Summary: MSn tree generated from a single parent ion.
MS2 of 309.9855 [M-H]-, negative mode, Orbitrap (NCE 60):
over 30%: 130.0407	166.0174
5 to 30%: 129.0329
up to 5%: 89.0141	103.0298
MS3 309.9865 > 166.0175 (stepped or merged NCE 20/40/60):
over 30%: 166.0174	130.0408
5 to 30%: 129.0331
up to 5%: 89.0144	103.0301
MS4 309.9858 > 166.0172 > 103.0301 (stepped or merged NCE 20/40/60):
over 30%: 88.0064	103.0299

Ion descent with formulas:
C11H5ClN3O6- -(C4O6)-> C7H5ClN3-
What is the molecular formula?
C11H6ClN3O6
What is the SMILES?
N#Cc1cc(NC(=O)C(=O)O)c(Cl)c(NC(=O)C(=O)O)c1
Library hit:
Lodoxamide
